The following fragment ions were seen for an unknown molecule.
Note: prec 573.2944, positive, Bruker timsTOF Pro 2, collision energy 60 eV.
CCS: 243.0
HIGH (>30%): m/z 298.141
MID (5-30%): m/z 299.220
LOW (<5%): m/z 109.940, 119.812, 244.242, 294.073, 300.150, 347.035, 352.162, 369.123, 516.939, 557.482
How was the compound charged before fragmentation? [2M+Na]+
Which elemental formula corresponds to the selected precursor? C32H42N2NaO6+
Anyone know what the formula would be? C16H21NO3
In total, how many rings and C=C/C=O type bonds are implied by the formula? 7
Elucidated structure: CC(C)C1CCCCN1C(=O)c1ccc2c(c1)OCO2
